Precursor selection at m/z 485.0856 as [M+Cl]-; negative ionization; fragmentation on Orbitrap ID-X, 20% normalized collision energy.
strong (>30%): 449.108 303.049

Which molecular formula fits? C21H22O11. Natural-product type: Shikimates and Phenylpropanoids / Flavonoids. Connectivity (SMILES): CC1OC(OC2C(=O)c3c(O)cc(O)cc3OC2c2ccc(O)c(O)c2)C(O)C(O)C1O. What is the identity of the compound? Astilbin.
